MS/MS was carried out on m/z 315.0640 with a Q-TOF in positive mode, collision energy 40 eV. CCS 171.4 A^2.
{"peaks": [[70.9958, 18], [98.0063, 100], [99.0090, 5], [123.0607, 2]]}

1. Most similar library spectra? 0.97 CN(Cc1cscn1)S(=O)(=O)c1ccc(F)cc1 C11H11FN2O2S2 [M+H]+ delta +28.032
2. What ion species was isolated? [M+H]+
3. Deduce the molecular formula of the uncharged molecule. C13H15FN2O2S2
4. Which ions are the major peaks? 98.0063 C4H4NS+
5. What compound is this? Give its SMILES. Cc1cc(S(=O)(=O)N(C)Cc2cscn2)cc(C)c1F
